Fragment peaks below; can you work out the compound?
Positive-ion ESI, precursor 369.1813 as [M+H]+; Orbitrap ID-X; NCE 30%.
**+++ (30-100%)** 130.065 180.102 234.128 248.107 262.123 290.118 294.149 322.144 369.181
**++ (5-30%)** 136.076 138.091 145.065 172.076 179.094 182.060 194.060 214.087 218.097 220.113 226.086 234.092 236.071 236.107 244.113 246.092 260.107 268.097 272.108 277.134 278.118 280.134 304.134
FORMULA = C21H24N2O4
SMILES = CC=C1C[N+](C)([O-])C2Cc3c([nH]c4ccccc34)C(=O)CC1C2C(=O)OC
